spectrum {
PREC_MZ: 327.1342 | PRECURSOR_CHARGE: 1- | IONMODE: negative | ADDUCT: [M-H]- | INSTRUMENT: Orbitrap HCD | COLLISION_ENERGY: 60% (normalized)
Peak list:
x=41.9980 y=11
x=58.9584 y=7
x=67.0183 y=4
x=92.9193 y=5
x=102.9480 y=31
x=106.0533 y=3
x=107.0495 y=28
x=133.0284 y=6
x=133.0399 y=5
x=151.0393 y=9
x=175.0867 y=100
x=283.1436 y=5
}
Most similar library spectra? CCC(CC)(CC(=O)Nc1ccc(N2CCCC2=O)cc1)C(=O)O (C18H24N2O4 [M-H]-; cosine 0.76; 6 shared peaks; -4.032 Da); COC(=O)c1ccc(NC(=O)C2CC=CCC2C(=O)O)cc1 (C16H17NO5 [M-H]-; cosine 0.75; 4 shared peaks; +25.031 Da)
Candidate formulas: C13H29ClN2OS2 (+1.5 ppm), C11H17FN8O3 (+2.2 ppm), C18H20N2O4 (-2.5 ppm), C18H26ClFS (-4.0 ppm); 25 CHNOPSFCl formulas within 5 ppm
Give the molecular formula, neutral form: C18H20N2O4
Looking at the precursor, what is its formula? C18H19N2O4-
Fragment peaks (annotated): 283.1436 C17H19N2O2-, 175.0867 C10H11N2O-, 151.0393 C8H7O3-, 133.0399 C7H5N2O-, 133.0284 C8H5O2-, 107.0495 C7H7O-, 67.0183 C4H3O-, 41.9980 CNO-
Which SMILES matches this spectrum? O=C(O)C1CC=CCC1C(=O)Nc1ccc(N2CCCC2=O)cc1
